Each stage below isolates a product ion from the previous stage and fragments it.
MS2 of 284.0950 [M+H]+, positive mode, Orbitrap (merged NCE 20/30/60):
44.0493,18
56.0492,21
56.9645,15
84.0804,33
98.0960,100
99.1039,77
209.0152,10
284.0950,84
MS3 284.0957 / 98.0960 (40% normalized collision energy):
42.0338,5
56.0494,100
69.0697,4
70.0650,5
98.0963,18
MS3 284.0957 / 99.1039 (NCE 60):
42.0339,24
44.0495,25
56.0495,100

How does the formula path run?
C13H18NO4S+, minus C7H6O4S gives C6H12N+
C13H18NO4S+, minus C7H5O4S gives C6H13N+
{"formula": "C13H17NO4S", "smiles": "CC1CCN(S(=O)(=O)c2ccc(C(=O)O)cc2)CC1"}
